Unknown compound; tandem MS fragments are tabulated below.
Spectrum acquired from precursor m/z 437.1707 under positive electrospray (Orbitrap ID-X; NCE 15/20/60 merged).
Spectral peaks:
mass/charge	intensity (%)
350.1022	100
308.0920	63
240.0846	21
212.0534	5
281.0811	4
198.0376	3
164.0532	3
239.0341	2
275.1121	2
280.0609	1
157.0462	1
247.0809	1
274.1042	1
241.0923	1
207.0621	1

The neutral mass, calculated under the [M+H]+ assumption, is 437.1707 - 1.0073 = 436.1634 Da.
Of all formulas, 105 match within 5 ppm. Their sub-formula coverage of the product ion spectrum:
C15H26FN6O6P -0.3 ppm, 100%
C22H26F2N2O3S +0.5 ppm, 100%
C16H26ClFN6O5 -0.7 ppm, 100%
C14H22F2N8O6 +0.9 ppm, 97%
C17H24N8O4S -1.6 ppm, 100%
Candidates C22H26F2N2O3S and C17H24N8O4S explain the spectrum equally; C22H26F2N2O3S is correct (+0.5 ppm, RDBE 10).
Given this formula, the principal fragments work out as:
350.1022 C18H18F2NO2S+, loss of morpholine (C4H9NO)
308.0920 C16H16F2NOS+, loss of C6H11NO2
ID: CC(=O)Nc1sc2c(c1C(c1ccc(OC(F)F)cc1)N1CCOCC1)CCCC2  FORMULA: C22H26F2N2O3S
